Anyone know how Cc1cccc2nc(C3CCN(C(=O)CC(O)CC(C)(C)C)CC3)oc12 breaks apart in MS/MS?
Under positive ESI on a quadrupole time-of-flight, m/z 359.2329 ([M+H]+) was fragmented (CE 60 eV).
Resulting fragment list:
large, 30-100%: 94.066; 200.108; 122.061; 174.092; 95.073; 184.076; 217.134; 134.061
